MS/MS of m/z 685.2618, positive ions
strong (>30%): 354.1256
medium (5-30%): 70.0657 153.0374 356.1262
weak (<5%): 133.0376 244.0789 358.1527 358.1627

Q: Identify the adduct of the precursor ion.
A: [2M+Na]+
Q: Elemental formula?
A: C17H21N3O2S
Q: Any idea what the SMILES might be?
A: C(CCC(=O)N1CCCC1c1noc(C2CC2)n1)c1cccs1
Q: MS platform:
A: Bruker timsTOF Pro 2
Q: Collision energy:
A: 60 eV
Q: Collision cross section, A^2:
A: 254.5
